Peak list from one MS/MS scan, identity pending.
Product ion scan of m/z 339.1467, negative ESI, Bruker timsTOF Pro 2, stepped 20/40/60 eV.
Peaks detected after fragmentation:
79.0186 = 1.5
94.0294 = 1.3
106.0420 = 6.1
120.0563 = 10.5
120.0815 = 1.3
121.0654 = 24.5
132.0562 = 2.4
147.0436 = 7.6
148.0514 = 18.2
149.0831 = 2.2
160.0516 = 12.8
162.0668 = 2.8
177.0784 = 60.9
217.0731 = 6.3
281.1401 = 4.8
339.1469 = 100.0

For [M-H]- the neutral molecule weighs 339.1467 + 1.0073 = 340.1540.
Accurate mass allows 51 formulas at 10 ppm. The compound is C18H20N4O3 (+1.3 ppm, 11 rings plus double bonds).
The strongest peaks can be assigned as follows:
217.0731 C10H9N4O2-, loss of C8H10O
177.0784 C8H9N4O-, loss of C10H10O2
160.0516 C8H6N3O-, loss of C10H13NO2
148.0514 C7H6N3O-, loss of C11H13NO2
147.0436 C9H7O2-, loss of C9H12N4O
121.0654 C8H9O-, loss of C10H10N4O2
120.0563 C6H6N3-, loss of C12H13NO3
Substructure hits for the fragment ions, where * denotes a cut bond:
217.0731 *CC(=O)NCCc1nnc(-c2ccco2)[nH]1
177.0784 *NCCc1nnc(-c2ccco2)[nH]1
160.0516 *CCc1nnc(-c2ccco2)[nH]1
148.0514 *Cc1nnc(-c2ccco2)[nH]1
Answer: C18H20N4O3, CCc1ccccc1OCC(=O)NCCc1nnc(-c2ccco2)[nH]1
Remember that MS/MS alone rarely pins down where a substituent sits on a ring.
